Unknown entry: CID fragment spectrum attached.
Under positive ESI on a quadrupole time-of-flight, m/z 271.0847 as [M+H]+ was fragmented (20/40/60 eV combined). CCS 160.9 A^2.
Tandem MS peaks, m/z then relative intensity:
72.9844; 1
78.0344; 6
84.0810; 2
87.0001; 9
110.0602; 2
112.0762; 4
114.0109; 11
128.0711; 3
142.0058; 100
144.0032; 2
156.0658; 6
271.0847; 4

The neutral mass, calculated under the [M+H]+ assumption, is 271.0847 - 1.0073 = 270.0774 Da.
Taking C12H15ClN2O3 from the 29 candidates at 10 ppm (+1.1 ppm error, RDBE 6).
Fragment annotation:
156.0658 C7H10NO3+, loss of C5H6ClN
142.0058 C6H5ClNO+, loss of C6H11NO2
114.0109 C5H5ClN+, loss of C7H11NO3
112.0762 C6H10NO+, loss of C6H6ClNO2
78.0344 C5H4N+, loss of C7H12ClNO3
Output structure Cn1cc(Cl)cc1C(=O)N1CCC(C(=O)O)CC1, formula C12H15ClN2O3.
